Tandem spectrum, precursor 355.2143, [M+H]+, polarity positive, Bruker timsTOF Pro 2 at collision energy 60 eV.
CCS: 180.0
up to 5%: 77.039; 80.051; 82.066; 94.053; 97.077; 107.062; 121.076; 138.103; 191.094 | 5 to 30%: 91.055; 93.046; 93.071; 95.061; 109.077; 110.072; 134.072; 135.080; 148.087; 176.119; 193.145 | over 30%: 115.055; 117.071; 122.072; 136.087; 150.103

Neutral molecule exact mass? 354.2056
What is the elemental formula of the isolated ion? C20H27N4O2+
Which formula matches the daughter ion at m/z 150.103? C8H12N3+
Neutral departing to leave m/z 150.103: C12H15NO2
Which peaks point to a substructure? 91.055 = benzyl/tropylium
Give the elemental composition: C20H26N4O2
SMILES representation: Cc1ccc(N2CCCN(C(=O)C(C)(O)Cc3ccccc3)CC2)nn1
